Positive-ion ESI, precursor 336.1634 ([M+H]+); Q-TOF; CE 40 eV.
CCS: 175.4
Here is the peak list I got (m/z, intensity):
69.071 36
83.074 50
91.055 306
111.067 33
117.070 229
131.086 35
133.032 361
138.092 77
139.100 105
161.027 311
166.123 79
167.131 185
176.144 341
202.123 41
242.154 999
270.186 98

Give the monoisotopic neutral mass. 335.1555. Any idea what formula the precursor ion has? C18H26NO3S+. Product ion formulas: 242.154 C16H20NO+, 176.144 C12H18N+, 161.027 C6H9O3S+, 133.032 C5H9O2S+, 91.055 C7H7+. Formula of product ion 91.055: C7H7+. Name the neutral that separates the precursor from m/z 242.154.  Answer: C2H6O2S. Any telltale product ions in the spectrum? 91.055 = benzyl/tropylium. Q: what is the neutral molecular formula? C18H25NO3S. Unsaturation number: 7. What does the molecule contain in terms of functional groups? amide, benzene ring, pyrrolidine. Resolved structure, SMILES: C(Cc1ccccc1)C1CCCN1C(=O)CC1CCS(=O)(=O)C1.
